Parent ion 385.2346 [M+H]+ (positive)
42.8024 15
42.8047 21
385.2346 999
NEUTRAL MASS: 384.2274
FORMULA: C20H28N6O2
RDBE: 10
INSTRUMENT: Orbitrap ID-X
COLLISION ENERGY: 20% (normalized)
